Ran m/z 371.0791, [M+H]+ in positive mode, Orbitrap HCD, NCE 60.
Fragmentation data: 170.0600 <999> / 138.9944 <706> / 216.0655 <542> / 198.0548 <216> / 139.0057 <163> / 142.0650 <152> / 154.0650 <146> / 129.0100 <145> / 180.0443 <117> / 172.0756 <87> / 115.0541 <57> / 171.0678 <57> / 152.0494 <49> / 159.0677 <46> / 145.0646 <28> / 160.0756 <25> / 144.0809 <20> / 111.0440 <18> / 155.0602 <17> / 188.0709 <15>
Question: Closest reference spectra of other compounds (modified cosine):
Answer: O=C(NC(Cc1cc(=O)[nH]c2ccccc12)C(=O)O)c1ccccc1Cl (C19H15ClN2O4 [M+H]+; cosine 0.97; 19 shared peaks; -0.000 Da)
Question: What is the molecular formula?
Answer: C19H15ClN2O4
Question: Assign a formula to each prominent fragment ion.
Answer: 216.0655 C12H10NO3+; 170.0600 C11H8NO+; 138.9944 C7H4ClO+
Question: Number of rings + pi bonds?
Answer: 13
Question: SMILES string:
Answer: O=C(NC(Cc1cc(=O)[nH]c2ccccc12)C(=O)O)c1ccc(Cl)cc1
Question: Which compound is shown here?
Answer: rebamipide
